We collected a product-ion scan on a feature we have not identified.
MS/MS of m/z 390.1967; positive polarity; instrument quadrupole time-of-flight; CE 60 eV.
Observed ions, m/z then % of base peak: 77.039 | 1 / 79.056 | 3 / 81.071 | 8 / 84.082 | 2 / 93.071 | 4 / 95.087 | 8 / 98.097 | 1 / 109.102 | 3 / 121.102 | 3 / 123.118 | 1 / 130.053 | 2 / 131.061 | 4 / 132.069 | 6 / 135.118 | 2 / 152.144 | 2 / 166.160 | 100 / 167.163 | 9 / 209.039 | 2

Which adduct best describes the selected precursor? [M+H]+. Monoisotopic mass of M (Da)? 389.1885. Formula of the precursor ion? C19H28N5O2S+. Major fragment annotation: 166.160 C11H20N+, 121.102 C9H13+, 95.087 C7H11+, 93.071 C7H9+, 81.071 C6H9+, 79.056 C6H7+. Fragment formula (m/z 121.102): C9H13+. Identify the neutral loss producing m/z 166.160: C8H8N4O2S. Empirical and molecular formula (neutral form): C19H27N5O2S. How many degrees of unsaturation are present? 9. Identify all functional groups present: tertiary amine; benzene ring; piperidine. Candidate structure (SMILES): CS(=O)(=O)c1ccc(-n2nnnc2CN2CCCC3(CCCCC3)C2)cc1. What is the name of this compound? 2-{[1-(4-methanesulfonylphenyl)-1H-1,2,3,4-tetrazol-5-yl]methyl}-2-azaspiro[5.5]undecane.
